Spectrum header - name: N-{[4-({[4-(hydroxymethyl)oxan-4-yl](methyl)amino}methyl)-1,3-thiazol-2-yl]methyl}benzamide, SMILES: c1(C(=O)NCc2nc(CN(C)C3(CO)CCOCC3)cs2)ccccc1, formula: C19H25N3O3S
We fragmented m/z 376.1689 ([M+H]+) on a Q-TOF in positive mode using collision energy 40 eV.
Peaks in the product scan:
+ (below 5%) at m/z 77.039, 127.033, 245.075, 262.102.
++ (5-30%) at m/z 98.006, 134.060.
+++ (above 30% of base peak) at m/z 105.034, 231.060.
